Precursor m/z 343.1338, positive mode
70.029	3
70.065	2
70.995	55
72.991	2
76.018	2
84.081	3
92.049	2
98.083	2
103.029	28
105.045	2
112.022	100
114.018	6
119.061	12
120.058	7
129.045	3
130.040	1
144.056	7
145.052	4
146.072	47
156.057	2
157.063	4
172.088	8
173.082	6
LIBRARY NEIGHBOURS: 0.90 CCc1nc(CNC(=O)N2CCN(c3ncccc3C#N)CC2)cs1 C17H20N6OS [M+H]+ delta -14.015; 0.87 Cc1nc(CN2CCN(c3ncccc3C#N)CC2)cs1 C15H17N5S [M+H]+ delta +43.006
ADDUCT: [M+H]+
FORMULA: C16H18N6OS
RDBE: 11
SMILES: Cc1nc(CNC(=O)N2CCN(c3cc(C#N)ccn3)CC2)cs1
NAME: 4-(4-cyanopyridin-2-yl)-N-[(2-methyl-1,3-thiazol-4-yl)methyl]piperazine-1-carboxamide
INSTRUMENT: Bruker timsTOF Pro 2
COLLISION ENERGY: 60 eV
CCS: 182.5
